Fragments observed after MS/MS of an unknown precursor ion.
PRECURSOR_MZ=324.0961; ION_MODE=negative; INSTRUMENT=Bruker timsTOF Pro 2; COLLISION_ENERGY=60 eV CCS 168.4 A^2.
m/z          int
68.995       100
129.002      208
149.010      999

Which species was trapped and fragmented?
[M-H]-
What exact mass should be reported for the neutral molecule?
325.1038
Any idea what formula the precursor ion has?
C15H13F3N3O2-
Propose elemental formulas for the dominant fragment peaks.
129.002 C5HF2NO-; 68.995 CF3-
Q: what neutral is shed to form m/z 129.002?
C10H12FN2O
Deduce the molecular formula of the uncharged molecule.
C15H14F3N3O2
Substructure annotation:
amide, benzene ring, trifluoromethyl
Candidate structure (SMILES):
C(F)(F)(F)c1ccc(=O)n(CC(=O)Nc2ccccc2CC)n1
Identify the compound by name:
N-(2-ethylphenyl)-2-[6-oxo-3-(trifluoromethyl)-1,6-dihydropyridazin-1-yl]acetamide
